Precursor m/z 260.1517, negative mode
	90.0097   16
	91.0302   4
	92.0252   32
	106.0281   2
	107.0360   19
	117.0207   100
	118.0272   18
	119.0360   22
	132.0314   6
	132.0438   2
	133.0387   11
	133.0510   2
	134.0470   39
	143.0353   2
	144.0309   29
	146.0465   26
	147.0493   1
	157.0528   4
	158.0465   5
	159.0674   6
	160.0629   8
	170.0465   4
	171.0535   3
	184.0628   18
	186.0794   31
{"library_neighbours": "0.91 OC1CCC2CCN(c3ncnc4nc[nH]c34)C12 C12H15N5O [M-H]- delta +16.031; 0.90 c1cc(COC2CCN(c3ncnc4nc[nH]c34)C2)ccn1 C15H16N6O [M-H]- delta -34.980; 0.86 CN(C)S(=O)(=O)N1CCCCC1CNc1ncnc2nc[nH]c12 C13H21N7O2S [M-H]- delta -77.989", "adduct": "[M-H]-", "candidate_formulas": "C13H19N5O (+0.1 ppm), C13H27NS2 (+1.9 ppm), C8H19F4N5 (+5.0 ppm), C12H23NO5 (+5.2 ppm), C11H24N3O2P (-6.3 ppm); 7 CHNOPSFCl formulas within 10 ppm", "formula": "C13H19N5O", "fragments": "186.0794 C9H8N5-, 146.0465 C6H4N5-, 144.0309 C6H2N5-, 134.0470 C5H4N5-, 117.0207 C5HN4-", "diagnostic_ions": "134.0470 = deprotonated adenine", "groups": "pyrrolidine, imidazole, pyrimidine", "smiles": "CC(C)COC1CCN(c2ncnc3nc[nH]c23)C1", "instrument": "Bruker timsTOF Pro 2", "collision_energy": "60 eV", "ccs": "166.9"}
